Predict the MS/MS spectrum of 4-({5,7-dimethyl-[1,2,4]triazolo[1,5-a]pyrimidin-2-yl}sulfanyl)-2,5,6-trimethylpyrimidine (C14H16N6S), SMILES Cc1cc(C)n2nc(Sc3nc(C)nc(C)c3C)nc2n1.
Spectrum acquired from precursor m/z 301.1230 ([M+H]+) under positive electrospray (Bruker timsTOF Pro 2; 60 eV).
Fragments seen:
80.050 30; 107.061 87
122.084 29; 147.079 31
160.087 100; 184.087 93
186.094 38; 187.098 37
